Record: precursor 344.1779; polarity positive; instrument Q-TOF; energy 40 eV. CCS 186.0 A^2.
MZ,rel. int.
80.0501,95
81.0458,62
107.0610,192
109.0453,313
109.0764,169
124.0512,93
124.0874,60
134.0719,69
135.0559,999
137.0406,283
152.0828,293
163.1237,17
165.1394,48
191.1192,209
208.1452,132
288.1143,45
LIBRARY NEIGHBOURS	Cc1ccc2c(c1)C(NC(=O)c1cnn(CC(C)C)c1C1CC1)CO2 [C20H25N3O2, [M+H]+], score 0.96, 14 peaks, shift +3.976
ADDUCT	[M+H]+
FORMULA	C19H22FN3O2
SMILES	CC(C)Cn1ncc(C(=O)NC2COc3cccc(F)c32)c1C1CC1
